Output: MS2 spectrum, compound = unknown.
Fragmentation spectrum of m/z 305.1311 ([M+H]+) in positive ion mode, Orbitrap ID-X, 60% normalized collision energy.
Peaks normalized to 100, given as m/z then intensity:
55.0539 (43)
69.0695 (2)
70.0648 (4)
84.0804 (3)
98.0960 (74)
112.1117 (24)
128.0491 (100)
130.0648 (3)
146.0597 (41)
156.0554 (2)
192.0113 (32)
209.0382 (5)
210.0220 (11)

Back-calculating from [M+H]+, 305.1311 - 1.0073 yields a neutral mass of 304.1238 Da.
Only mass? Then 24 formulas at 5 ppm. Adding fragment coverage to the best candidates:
C16H20N2O2S -2.4 ppm, 96%
C7H22FN6O2PS -2.7 ppm, 96%
C16H17FN2O3 +4.9 ppm, 85%
Candidate C16H20N2O2S preferred (-2.4 ppm, RDBE 8); candidates such as C7H22FN6O2PS achieve the same coverage only with more heteroatom kinds.
Consistent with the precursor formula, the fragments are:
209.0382 C9H9N2O2S+, loss of C7H12
192.0113 C9H6NO2S+, loss of C7H15N
128.0491 C9H6N+, loss of C7H15NO2S
112.1117 C7H14N+, loss of C9H7NO2S
98.0960 C6H12N+, loss of C10H9NO2S
84.0804 C5H10N+, loss of C11H11NO2S; tetrahydropyridinium (piperidine type)
70.0648 C4H8N+, loss of C12H13NO2S
55.0539 C4H7+, loss of C12H14N2O2S
Q: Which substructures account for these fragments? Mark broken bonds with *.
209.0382 *N(*)S(=O)(=O)c1cccc2cccnc12
192.0113 *S(=O)(=O)c1cccc2cccnc12
128.0491 *c1cccc2cccnc12
112.1117 *N1C(C)CCCC1C
Answer: C16H20N2O2S, CC1CCCC(C)N1S(=O)(=O)c1cccc2cccnc12
